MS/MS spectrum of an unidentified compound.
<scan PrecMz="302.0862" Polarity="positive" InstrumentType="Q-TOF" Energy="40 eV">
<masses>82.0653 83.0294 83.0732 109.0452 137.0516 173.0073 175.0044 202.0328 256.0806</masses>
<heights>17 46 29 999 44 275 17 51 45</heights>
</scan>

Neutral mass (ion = [M+H]+): 302.0862 - 1.0073 = 301.0789 Da.
Mass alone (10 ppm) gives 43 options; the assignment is C13H16FNO4S, error +1.7 ppm, RDBE 6.
Formulas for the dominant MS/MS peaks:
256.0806 C12H15FNO2S+, loss of formic acid (or H2O + CO) (CH2O2)
202.0328 C8H9FNO2S+, loss of C5H8O2
173.0073 C7H6FO2S+, loss of C6H11NO2
137.0516 C4H11NO2S+, loss of C9H6FO2
109.0452 C7H6F+, loss of C6H11NO4S; fluorobenzyl
The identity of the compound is C1CCN(S(=O)(=O)c2cc(C)cc(F)c2)CC1C(=O)O, formula C13H16FNO4S.
